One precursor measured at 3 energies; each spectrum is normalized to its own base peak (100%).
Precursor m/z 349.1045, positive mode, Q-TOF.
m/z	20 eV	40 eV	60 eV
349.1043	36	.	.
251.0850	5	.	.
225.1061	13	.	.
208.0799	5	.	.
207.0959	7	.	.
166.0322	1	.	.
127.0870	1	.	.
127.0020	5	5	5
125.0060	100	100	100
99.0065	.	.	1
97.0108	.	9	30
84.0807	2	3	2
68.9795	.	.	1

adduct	[M+H]+
fragments	225.1061 C11H17N2OS+; 125.0060 C6H5OS+; 97.0108 C5H5S+
formula	C17H20N2O2S2
smiles	Cc1ccc(C(=O)NC2CCN(C(=O)Cc3cccs3)CC2)s1
name	5-methyl-N-{1-[2-(thiophen-2-yl)acetyl]piperidin-4-yl}thiophene-2-carboxamide
